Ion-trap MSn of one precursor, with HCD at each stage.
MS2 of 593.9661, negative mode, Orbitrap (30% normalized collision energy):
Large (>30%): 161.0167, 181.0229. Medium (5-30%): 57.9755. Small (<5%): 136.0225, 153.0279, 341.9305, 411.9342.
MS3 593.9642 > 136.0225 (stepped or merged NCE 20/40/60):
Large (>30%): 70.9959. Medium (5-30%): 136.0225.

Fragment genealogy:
C20H13Cl3F6N3O3S- -(C13H7Cl3F6N2O3)-> C7H6NS-
ADDUCT: [M-H]-
FORMULA: C20H14Cl3F6N3O3S
SMILES: FC(F)(F)CNC(=O)CNC(=O)c1sc(C2=NOC(c3cc(Cl)c(Cl)c(Cl)c3)(C(F)(F)F)C2)cc1C
NAME: Lotilaner
